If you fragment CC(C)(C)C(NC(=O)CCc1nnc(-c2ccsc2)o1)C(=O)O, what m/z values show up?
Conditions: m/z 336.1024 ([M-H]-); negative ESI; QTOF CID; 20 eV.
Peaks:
130.0876:32 222.0341:4 292.1129:78 336.1027:100
CCS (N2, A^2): 177.4
